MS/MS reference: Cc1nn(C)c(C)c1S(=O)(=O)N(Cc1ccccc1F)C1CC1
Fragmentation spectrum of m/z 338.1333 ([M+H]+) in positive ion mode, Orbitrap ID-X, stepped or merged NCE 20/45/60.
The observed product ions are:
56.0493 | 15 "C3H6N+"
109.0445 | 72 "C7H6F+"
109.0757 | 13 "C6H9N2+"
110.0836 | 71 "C6H10N2+"
111.0914 | 27 "C6H11N2+"
150.0712 | 14 "C9H9FN+"
175.0535 | 31 "C6H11N2O2S+"
338.1335 | 100 "C16H21FN3O2S+"
